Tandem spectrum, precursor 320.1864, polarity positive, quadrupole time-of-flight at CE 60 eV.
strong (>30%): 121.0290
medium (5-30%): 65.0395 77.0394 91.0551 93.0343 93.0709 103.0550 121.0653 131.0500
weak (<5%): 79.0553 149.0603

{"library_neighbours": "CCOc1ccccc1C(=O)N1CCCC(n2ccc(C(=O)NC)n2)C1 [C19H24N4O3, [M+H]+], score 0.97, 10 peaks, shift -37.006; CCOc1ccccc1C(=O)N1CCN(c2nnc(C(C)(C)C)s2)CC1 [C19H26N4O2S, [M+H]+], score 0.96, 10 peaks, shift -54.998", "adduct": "[M+H]+", "candidate_formulas": "C18H25NO4 (+2.4 ppm), C12H26N5O3P (+5.6 ppm), C11H22FN7O3 (+7.2 ppm); 19 CHNOPSFCl formulas within 10 ppm", "formula": "C18H25NO4", "precursor_ion": "C18H26NO4+", "fragments": "131.0500 C9H7O+, 121.0290 C7H5O2+, 93.0343 C6H5O+", "groups": "amide, alcohol, benzene ring", "smiles": "CCOc1ccccc1C(=O)NCC12CCCC(CO)(CO1)C2"}
